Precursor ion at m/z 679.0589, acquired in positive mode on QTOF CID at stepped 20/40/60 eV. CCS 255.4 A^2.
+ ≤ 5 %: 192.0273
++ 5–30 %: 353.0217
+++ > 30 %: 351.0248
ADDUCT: [2M+Na]+
NEUTRAL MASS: 328.0352
PRECURSOR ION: C26H26F2N4NaO6S4+
FORMULA: C13H13FN2O3S2
RDBE: 8
GROUPS: amide; sulfone; benzene ring; thiazole; aryl fluoride
SMILES: CNC(=O)CS(=O)(=O)Cc1csc(-c2ccc(F)cc2)n1
